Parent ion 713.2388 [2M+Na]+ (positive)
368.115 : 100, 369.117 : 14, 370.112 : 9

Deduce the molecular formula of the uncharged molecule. C18H20ClN3O2. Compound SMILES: O=C(COc1ccccc1)N1CCCN(c2ncccc2Cl)CC1. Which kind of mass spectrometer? Bruker timsTOF Pro 2. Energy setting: 60 eV. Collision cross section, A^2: 256.7.
